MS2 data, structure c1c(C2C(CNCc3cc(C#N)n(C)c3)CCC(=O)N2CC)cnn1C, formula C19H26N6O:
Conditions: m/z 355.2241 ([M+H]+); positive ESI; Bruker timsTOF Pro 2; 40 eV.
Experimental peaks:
mz, Abund, assignment
72.044, 52, C3H6NO+
83.061, 61, C4H7N2+
92.051, 211, C6H6N+
119.060, 999, C7H7N2+
121.078, 216, C7H9N2+
133.077, 95, C8H9N2+
163.087, 254, C9H11N2O+
208.145, 459, 
Collision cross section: 193.6
